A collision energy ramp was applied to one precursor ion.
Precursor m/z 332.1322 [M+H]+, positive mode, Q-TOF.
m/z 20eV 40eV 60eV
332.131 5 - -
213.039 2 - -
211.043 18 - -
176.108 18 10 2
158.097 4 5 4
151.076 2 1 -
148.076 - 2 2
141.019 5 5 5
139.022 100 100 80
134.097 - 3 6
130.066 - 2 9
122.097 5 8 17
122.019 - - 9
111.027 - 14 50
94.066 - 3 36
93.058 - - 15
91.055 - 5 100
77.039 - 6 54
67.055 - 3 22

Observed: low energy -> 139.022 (C7H7OS+) base peak; high energy -> 91.055 (C7H7+) base peak.
FORMULA	C18H21NO3S
SMILES	O=S(=O)(CCC(=O)Nc1ccccc1CC)c1ccc(C)cc1
